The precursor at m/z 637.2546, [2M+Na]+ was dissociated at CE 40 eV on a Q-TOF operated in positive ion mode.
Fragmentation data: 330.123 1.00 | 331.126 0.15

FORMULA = C15H18FN3O3
FRAGMENTS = 330.123 C15H18FN3NaO3+
RDBE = 8
